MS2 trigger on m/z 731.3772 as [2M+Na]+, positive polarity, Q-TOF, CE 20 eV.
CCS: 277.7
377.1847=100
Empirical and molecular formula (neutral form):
C21H26N2O3
Interpreted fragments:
377.1847 C21H26N2NaO3+
Degree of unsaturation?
10
